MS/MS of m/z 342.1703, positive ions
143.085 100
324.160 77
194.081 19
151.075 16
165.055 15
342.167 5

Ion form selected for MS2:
[M+H]+
MolecularFormula:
C20H23NO4
Parent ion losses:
H2O (water) to 324.160
Elucidated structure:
COc1cc(OC)cc(C(=O)NCC2(O)CCc3ccccc3C2)c1
Which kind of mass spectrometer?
Orbitrap ID-X
Energy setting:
NCE 15
